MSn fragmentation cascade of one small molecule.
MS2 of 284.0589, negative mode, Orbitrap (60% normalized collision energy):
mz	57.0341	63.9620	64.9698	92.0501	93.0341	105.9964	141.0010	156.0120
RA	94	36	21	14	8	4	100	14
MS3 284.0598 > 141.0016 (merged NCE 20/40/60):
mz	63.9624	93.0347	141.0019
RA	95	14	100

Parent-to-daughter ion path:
C12H14NO5S- -(C6H9NO3)-> C6H5O2S-
Determine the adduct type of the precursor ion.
[M-H]-
Molecular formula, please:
C12H15NO5S
Which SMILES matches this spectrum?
N1(S(=O)(=O)c2ccccc2)CCOCC1CC(=O)O
